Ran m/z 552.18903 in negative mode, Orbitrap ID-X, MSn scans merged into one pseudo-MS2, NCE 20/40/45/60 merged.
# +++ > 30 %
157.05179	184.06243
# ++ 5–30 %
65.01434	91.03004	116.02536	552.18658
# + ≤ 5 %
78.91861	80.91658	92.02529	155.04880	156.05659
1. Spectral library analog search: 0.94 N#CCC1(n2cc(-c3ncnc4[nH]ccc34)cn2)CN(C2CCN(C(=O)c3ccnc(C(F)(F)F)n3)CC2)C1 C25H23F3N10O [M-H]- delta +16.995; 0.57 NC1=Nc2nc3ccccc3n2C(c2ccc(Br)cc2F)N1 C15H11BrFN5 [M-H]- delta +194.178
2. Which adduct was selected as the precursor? [M-H]-
3. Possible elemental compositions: C26H23F4N9O (+0.2 ppm), C23H41ClN3O4PS2 (-0.3 ppm), C21H29F5N7O3P (-4.8 ppm); 234 CHNOPSFCl formulas within 5 ppm
4. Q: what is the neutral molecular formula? C26H23F4N9O
5. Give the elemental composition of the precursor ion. C26H22F4N9O-
6. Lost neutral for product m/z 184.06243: C17H16F4N4O
7. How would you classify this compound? Organoheterocyclic compounds > Pyridines and derivatives > Pyridinecarboxylic acids and derivatives
8. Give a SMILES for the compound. n1cnc2[nH]ccc2c1-c1cnn(C2(CC#N)CN(C3CCN(C(=O)c4ccnc(C(F)(F)F)c4F)CC3)C2)c1
9. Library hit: Itacitinib
